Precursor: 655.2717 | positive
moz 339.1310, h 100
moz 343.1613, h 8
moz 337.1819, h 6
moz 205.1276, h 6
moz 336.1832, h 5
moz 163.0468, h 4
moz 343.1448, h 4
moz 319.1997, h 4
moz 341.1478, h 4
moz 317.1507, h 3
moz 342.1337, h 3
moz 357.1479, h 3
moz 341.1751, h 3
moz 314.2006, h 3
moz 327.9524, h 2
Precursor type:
[2M+Na]+
Give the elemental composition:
C15H19F3N2O2
Instrument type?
Bruker timsTOF Pro 2
CE:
stepped 20/40/60 eV
